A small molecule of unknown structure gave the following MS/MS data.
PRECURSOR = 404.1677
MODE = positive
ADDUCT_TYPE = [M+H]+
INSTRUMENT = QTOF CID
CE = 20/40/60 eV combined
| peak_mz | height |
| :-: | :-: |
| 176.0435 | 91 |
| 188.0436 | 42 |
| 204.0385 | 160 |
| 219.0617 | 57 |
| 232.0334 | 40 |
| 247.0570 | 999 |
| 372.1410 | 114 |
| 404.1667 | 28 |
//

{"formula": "C22H23F2NO4", "smiles": "O(C)C(=O)C(C)CN(C(=O)c1ccc(-c2ccc(OC)cc2F)cc1F)C1CC1", "name": "methyl 3-(N-cyclopropyl-1-{2',3-difluoro-4'-methoxy-[1,1'-biphenyl]-4-yl}formamido)-2-methylpropanoate"}
